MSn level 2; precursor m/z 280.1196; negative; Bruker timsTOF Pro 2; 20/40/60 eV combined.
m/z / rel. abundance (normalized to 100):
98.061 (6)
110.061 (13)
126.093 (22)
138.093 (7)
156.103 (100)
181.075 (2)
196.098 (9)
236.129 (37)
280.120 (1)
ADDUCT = [M-H]-
FORMULA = C14H19NO5
SMILES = CCC1OCCC1C(=O)N(C)Cc1ccc(C(=O)O)o1
NAME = rac-5-({1-[(2R,3S)-2-ethyloxolan-3-yl]-N-methylformamido}methyl)furan-2-carboxylic acid
